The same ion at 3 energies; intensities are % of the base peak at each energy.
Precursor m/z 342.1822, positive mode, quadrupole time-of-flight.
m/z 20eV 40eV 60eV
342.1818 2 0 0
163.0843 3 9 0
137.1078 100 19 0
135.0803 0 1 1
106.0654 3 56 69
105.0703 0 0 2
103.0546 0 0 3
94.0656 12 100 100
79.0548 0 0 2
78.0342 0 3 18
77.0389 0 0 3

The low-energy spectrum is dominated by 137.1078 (C8H13N2+), the high-energy spectrum by 94.0656 (C6H8N+).
{"adduct": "[M+H]+", "fragments": "137.1078 C8H13N2+; 106.0654 C7H8N+; 94.0656 C6H8N+; 78.0342 C5H4N+", "formula": "C19H23N3O3", "smiles": "n1ccccc1CCN(C)C(=O)NC1COc2c(cccc2OC)C1"}
